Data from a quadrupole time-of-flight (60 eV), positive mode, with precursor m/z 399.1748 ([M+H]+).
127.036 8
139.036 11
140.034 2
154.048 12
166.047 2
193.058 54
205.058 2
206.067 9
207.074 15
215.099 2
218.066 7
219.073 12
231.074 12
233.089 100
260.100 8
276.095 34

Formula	C20H20F2N6O
Groups	amide, benzene ring, imidazole, aryl fluoride
Smiles	O=C(NC1CCc2nc(-c3ccc(F)cc3F)cn2C1)c1cn(C2CCC2)nn1
